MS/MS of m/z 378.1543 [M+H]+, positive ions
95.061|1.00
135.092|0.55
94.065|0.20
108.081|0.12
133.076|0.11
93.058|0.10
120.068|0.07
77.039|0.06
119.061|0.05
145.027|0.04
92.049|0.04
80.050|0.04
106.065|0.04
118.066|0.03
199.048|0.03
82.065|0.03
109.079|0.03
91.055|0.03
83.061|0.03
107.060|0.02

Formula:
C18H18F3N5O
What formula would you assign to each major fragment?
135.092 C8H11N2+; 95.061 C5H7N2+; 94.065 C6H8N+
Structural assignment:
Cn1cc(C2CCCN2Cc2nc(-c3cccc(C(F)(F)F)c3)no2)cn1
MS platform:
Bruker timsTOF Pro 2
CE:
60 eV
CCS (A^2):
188.9
